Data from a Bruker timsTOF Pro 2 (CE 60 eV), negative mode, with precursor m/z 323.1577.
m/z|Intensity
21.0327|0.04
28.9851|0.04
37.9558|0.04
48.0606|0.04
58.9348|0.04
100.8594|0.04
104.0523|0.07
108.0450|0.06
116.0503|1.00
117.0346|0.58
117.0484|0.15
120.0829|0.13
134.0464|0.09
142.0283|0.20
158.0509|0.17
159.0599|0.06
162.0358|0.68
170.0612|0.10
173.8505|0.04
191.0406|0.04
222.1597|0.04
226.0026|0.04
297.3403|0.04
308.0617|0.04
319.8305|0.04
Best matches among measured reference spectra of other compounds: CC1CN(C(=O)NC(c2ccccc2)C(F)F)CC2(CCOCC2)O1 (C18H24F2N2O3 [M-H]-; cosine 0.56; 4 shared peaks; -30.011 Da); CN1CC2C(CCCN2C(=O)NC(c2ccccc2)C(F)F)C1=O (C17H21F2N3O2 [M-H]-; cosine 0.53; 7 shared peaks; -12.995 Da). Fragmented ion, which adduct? [M-H]-. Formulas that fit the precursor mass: C17H22F2N2O2 (+0.1 ppm), C10H25N6O4P (-7.8 ppm), C15H30ClO3P (+8.8 ppm); 31 CHNOPSFCl formulas within 10 ppm. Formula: C17H22F2N2O2. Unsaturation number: 7. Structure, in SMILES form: O=C(NC(c1ccccc1)C(F)F)N1CCC(O)CC12CCC2. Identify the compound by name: N-(2,2-difluoro-1-phenylethyl)-8-hydroxy-5-azaspiro[3.5]nonane-5-carboxamide.
